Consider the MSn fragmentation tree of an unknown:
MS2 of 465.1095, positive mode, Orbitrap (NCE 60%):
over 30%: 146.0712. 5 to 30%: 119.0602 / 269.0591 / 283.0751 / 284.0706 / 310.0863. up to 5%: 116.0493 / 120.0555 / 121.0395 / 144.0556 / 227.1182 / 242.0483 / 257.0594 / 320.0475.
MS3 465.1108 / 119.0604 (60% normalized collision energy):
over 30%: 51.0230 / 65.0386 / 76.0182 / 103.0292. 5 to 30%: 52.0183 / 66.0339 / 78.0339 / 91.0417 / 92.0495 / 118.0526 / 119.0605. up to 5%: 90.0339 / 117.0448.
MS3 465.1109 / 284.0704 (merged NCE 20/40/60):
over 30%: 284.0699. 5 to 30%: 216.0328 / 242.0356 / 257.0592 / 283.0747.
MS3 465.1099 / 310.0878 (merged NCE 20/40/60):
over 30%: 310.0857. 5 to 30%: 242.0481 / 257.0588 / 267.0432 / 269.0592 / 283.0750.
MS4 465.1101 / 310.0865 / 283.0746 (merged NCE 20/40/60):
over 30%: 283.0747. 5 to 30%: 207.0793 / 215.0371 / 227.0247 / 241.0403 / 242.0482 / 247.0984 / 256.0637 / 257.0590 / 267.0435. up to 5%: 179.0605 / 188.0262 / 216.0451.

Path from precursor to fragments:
C22H19Cl2N8+, minus C15H12Cl2N6 gives C7H7N2+
C22H19Cl2N8+, minus C8H8ClN3 gives C14H11ClN5+
Q: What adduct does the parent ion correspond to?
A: [M+H]+
Q: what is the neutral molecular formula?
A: C22H18Cl2N8
Q: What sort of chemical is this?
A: Organoheterocyclic compounds > Diazines > Pyrimidines and pyrimidine derivatives
Q: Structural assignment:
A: Cc1cnc(-c2cnc(NCCNc3ccc(C#N)cn3)nc2-c2ccc(Cl)cc2Cl)[nH]1
